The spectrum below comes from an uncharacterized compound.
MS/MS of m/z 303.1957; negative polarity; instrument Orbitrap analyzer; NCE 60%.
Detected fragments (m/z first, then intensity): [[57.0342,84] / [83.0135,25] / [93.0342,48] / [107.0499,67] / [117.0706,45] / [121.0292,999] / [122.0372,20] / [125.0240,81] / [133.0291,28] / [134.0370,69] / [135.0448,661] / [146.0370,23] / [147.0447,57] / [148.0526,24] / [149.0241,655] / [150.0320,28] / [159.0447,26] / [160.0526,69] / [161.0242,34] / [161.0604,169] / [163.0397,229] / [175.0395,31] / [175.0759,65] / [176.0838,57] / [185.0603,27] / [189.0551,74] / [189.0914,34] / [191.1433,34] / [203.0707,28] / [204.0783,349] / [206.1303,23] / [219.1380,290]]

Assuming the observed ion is [M-H]-, M is 303.1957 + 1.0073 = 304.2030 Da.
Mass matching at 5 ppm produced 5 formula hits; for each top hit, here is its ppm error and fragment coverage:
C14H29ClN4O 0.0 ppm, 17%
C13H29N4O2P +0.5 ppm, 8%
C17H30F2S -2.1 ppm, 33%
C12H25FN6O2 +2.2 ppm, 19%
C19H28O3 -2.9 ppm, 99%
Peak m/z 121.0292 is consistent with C7H5O2-, a subformula of C19H28O3 but not of C17H30F2S.
Going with C19H28O3 here - most fragments fit it, -2.9 ppm off, RDBE 6.
Fragment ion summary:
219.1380 C14H19O2-, loss of C5H8O
204.0783 C12H12O3-, loss of C7H15
189.0551 C11H9O3-, loss of C8H18
163.0397 C9H7O3-, loss of C10H20
161.0604 C10H9O2-, loss of C9H18O
160.0526 C10H8O2-, loss of C9H19O
149.0241 C8H5O3-, loss of C11H22
135.0448 C8H7O2-, loss of C11H20O
121.0292 C7H5O2-, loss of C12H22O
On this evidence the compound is Flavoglaucin (C19H28O3), SMILES CCCCCCCc1c(O)cc(CC=C(C)C)c(O)c1C=O.
